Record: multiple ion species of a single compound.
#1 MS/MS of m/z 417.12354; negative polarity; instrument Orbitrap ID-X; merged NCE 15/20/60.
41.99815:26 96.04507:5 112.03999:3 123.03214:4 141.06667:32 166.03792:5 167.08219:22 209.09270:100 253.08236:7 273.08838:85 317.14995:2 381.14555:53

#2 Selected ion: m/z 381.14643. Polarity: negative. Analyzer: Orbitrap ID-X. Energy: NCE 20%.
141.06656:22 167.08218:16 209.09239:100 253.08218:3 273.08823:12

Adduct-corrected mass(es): 382.1541 from 417.12354 as [M+Cl]-; 382.1537 from 381.14643 as [M-H]-.
Which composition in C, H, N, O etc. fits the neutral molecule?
C18H23FN2O6
Identify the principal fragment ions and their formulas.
from the [M-H]- precursor, 273.08823 C14H13N2O4-, 253.08218 C11H13N2O5-, 209.09239 C10H13N2O3-, 167.08218 C8H11N2O2-, 141.06656 C6H9N2O2-
2D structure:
CC(C)C(NC(=O)OCc1ccccc1)C(=O)NC(CC(=O)O)C(=O)CF
